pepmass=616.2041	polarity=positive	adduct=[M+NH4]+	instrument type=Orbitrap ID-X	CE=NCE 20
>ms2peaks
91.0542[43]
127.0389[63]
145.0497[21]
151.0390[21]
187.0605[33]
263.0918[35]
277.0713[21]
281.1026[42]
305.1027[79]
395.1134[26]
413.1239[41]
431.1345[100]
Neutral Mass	598.1686
Formula	C30H30O13
Diagnostic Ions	91.0542 = benzyl/tropylium
Class	Saccharolipids
Np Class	Shikimates and Phenylpropanoids > Phenylethanoids (C6-C2)
Name	Jacaglabroside b
Smiles	C(=O)(CC1(O)C=CC(=O)C=C1)OC1OC(COC(=O)CC2(O)C=CC(=O)C=C2)C(O)C(O)C1OC(=O)Cc1ccccc1
Reported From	Jacaranda glabra
